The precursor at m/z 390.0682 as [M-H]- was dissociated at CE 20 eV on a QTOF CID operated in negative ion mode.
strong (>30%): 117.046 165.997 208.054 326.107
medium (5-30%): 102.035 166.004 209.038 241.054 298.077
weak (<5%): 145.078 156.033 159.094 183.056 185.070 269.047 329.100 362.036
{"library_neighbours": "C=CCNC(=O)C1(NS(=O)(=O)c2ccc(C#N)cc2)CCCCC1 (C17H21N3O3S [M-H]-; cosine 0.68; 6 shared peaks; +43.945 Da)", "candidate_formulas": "C18H18ClN3O3S (-0.7 ppm), C13H15F2N5O5S (-1.8 ppm), C15H13F4N3O5 (-9.4 ppm); 171 CHNOPSFCl formulas within 10 ppm", "formula": "C18H18ClN3O3S", "precursor_ion": "C18H17ClN3O3S-", "smiles": "CCN(CC(=O)NCc1ccc(Cl)cc1)S(=O)(=O)c1cccc(C#N)c1"}
